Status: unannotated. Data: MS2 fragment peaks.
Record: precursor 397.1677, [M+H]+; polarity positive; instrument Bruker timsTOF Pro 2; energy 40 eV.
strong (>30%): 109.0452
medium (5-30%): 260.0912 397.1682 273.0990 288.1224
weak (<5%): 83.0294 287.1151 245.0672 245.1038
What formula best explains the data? C21H21FN4O3
Annotated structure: COc1cc2c(cc1OC)c1nc(CCC)nn1c(=O)n2Cc1ccccc1F
